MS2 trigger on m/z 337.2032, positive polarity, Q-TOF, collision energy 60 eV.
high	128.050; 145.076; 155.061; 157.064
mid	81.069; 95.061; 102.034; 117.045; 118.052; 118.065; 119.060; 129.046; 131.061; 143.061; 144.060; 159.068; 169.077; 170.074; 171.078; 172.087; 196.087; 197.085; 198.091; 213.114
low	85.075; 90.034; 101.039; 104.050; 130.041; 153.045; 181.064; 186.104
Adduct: [M+H]+
Fragments: 213.114 C12H13N4+, 102.034 C7H4N+, 95.061 C5H7N2+
Formula: C20H24N4O
Groups: amide, nitrile, benzene ring, pyrazole
Smiles: Cc1nn(-c2ccc(C#N)cc2)c(NC(=O)CC2CCC(C)C2)c1C
